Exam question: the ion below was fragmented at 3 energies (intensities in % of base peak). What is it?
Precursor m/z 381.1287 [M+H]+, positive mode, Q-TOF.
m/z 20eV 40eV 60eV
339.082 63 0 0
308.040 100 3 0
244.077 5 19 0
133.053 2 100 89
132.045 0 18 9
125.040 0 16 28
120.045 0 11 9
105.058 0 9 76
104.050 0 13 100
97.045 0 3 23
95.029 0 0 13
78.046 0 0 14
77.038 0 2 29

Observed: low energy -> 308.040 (C14H11FNO4S+) base peak; high energy -> 104.050 (C7H6N+) base peak.
Question: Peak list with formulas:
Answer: 339.082 C15H16FN2O4S+, 308.040 C14H11FNO4S+, 244.077 C14H11FNO2+, 125.040 C7H6FO+, 120.045 C7H6NO+, 105.058 C7H7N+, 104.050 C7H6N+, 97.045 C6H6F+
Question: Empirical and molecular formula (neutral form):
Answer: C18H21FN2O4S
Question: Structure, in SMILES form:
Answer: CC(C)N(C)S(=O)(=O)c1ccc(NC(=O)COc2ccccc2F)cc1
Question: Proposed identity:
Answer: 2-(2-fluorophenoxy)-N-{4-[methyl(propan-2-yl)sulfamoyl]phenyl}acetamide
